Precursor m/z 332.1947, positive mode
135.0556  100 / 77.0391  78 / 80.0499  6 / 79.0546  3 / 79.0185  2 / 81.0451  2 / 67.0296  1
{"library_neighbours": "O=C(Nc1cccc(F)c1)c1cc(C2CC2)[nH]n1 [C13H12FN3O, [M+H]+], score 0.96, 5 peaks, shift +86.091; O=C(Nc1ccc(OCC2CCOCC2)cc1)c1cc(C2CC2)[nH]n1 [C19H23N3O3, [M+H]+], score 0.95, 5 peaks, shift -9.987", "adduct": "[M+H]+", "neutral_mass": "331.1871", "formula": "C16H24F3N3O", "smiles": "CCCN(CC(F)(F)F)C(=O)c1cc(C2CC2)n(C(C)(C)C)n1", "instrument": "Bruker timsTOF Pro 2", "collision_energy": "60 eV", "ccs": "177.6"}
